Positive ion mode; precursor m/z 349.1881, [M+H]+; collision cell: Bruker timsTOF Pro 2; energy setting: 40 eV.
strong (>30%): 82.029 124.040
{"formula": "C17H24N4O4", "fragments": "124.040 C6H6NO2+, 82.029 C4H4NO+", "rdbe": "8", "smiles": "Cc1noc(C)c1C(=O)NC(c1nc(C(C)C)no1)C1CCOCC1"}
